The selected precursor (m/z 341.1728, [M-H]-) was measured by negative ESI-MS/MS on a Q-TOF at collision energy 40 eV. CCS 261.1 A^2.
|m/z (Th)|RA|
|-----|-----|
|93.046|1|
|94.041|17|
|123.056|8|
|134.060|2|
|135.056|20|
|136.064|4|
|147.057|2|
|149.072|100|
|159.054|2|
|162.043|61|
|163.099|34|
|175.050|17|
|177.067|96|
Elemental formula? C17H22N6O2
Q: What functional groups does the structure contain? amide, aniline nitrogen, piperazine, pyrimidine
In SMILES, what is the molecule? Cc1nc(C)c(CCC(=O)N2CCN(c3ncccn3)CC2)c(=O)[nH]1
